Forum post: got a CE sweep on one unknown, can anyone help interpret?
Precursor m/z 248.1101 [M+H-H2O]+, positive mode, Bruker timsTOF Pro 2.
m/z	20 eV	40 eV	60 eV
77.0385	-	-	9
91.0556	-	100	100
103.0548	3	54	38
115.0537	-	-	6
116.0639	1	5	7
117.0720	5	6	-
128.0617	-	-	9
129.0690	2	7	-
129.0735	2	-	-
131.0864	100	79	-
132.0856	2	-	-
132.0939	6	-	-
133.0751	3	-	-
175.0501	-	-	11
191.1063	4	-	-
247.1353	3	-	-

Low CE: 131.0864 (C10H11+) most intense. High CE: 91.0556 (C7H7+) most intense.
Fragments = 131.0864 C10H11+, 103.0548 C8H7+, 91.0556 C7H7+
Formula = C14H19NO2S
Smiles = CS(=O)CCNC(=O)C1(c2ccccc2)CCC1
